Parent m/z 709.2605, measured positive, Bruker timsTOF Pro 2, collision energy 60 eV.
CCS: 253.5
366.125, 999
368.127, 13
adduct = [2M+Na]+
formula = C18H21N3O2S
